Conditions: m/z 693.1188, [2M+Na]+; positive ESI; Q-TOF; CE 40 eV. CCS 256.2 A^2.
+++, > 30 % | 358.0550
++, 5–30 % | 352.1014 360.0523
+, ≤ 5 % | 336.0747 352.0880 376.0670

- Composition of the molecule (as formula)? C16H17NO3S2
- Which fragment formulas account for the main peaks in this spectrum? 358.0550 C16H17NNaO3S2+
